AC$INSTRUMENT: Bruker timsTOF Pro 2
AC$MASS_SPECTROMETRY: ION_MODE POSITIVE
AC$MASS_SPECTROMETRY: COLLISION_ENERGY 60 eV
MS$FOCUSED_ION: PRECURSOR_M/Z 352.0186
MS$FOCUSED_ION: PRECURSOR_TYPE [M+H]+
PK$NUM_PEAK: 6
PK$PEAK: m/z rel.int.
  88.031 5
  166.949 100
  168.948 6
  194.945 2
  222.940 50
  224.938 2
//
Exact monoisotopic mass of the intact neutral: 351.0106. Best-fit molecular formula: C15H14BrNO4. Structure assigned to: 1-(7-bromo-1-benzofuran-2-carbonyl)-3-methylpyrrolidine-3-carboxylic acid. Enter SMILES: c1ccc2cc(C(=O)N3CCC(C)(C(=O)O)C3)oc2c1Br.
